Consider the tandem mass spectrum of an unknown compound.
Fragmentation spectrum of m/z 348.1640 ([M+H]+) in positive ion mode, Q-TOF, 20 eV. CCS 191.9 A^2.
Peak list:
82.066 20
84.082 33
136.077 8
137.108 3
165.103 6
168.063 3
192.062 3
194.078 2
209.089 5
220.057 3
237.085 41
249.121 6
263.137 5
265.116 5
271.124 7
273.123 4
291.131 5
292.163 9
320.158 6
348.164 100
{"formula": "C17H19F2N5O", "smiles": "Cc1c(C(=O)N2CCc3c(F)cc(F)cc32)nnn1C1CCNCC1"}
